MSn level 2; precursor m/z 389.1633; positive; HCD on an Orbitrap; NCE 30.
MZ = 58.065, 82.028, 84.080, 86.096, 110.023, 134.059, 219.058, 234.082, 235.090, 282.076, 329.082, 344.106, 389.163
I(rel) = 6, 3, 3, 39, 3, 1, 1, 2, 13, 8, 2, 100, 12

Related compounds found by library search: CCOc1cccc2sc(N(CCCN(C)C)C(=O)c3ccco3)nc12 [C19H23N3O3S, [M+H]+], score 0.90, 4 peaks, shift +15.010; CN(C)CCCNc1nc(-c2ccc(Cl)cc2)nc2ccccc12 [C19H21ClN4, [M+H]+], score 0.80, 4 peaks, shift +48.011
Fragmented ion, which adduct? [M+H]+
What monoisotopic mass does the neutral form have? 388.1569
Elemental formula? C19H24N4O3S
Class-specific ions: 58.065 = dimethyliminium
Q: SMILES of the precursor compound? COc1ccc(C)c2sc(N(CCCN(C)C)C(=O)c3cc(C)no3)nc12
